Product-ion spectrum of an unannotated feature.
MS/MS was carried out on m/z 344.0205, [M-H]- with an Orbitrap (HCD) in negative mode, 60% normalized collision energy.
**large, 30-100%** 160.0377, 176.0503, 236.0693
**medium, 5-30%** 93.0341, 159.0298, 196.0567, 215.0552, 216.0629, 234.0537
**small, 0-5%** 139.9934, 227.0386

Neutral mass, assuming [M-H]-: 344.0205 + 1.0073 = 345.0278 Da.
Elemental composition C14H10F3NO4S (-1.4 ppm, RDBE 9), picked from 54 formulas within 5 ppm.
The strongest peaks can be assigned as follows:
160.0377 C7H5F3N-, loss of C7H4O4S
139.9934 C6H4O2S-, loss of C8H5F3NO2
93.0341 C6H5O-, loss of C8H4F3NO3S
Parts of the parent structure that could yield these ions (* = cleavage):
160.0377 *Nc1cccc(C(F)(F)F)c1
139.9934 *c1ccc(S(*)(=O)=O)cc1
Confirmed: O=C(O)c1ccc(S(=O)(=O)Nc2cccc(C(F)(F)F)c2)cc1 (C14H10F3NO4S).
